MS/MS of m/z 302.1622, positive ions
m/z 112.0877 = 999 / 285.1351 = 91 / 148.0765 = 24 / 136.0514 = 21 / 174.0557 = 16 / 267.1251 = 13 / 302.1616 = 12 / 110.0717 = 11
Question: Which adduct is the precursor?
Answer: [M+H]+
Question: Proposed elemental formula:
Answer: C15H19N5O2
Question: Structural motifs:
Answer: amide; urea; benzene ring; pyrazole
Question: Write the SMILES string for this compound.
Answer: Cc1cn(C)nc1NC(=O)NCCc1cccc(C(N)=O)c1
Question: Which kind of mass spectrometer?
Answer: Bruker timsTOF Pro 2
Question: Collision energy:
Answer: 20 eV
Question: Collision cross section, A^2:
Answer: 166.6
